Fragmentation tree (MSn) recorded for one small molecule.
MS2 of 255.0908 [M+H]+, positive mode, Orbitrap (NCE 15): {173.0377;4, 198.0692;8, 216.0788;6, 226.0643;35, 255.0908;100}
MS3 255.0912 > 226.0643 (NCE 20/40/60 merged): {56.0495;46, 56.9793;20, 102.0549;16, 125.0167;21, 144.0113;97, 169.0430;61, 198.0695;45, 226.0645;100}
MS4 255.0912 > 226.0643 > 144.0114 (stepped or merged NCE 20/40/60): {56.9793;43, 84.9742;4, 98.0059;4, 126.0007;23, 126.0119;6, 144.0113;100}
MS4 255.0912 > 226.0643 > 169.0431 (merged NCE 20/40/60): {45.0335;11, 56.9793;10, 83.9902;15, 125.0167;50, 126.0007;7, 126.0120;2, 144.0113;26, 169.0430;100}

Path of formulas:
C10H15N4O2S+ -(CH3N)-> C9H12N3O2S+ -(C2H3NO)-> C7H9N2OS+
1. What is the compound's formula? C10H14N4O2S
2. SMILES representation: NCCc1nc(C(=O)N2CCNC(=O)C2)cs1
